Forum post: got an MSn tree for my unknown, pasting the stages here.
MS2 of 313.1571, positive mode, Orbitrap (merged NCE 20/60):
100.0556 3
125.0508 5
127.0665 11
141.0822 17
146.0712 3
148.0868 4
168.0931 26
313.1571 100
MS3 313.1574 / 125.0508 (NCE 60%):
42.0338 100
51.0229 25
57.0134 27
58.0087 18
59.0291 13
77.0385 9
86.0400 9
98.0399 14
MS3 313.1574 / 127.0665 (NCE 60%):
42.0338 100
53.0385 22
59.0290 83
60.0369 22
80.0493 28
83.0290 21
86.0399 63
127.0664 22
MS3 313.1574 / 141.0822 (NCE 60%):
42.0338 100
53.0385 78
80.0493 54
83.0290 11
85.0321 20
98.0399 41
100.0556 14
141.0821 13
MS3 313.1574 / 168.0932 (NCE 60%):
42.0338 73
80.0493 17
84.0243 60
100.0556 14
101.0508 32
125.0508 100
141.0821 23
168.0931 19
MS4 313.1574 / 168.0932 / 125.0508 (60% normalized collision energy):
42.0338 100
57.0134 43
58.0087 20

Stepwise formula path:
C16H18FN6+, minus C10H12N4 gives C6H6FN2+
C16H18FN6+, minus C10H10N4 gives C6H8FN2+
C16H18FN6+, minus C8H7N3 gives C8H11FN3+, minus C2H5N gives C6H6FN2+
Which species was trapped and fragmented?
[M+H]+
Formula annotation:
C16H17FN6
Structure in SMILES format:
Cc1nc(C)c(F)c(N2CCN(c3ccc(C#N)nc3)CC2)n1
